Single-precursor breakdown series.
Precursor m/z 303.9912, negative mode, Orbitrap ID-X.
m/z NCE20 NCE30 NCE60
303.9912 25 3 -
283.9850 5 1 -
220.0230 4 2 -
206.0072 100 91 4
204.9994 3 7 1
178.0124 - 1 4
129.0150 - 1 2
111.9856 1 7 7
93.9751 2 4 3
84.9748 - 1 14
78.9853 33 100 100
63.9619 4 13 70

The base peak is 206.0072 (C10H5FNOS-) when the collision energy is low and 78.9853 (CH3O2S-) when it is high.
{"adduct": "[M-H]-", "fragments": "206.0072 C10H5FNOS-, 78.9853 CH3O2S-, 63.9619 O2S-", "formula": "C11H9F2NO3S2", "smiles": "CS(=O)(=O)Nc1sccc1Oc1ccc(F)cc1F"}
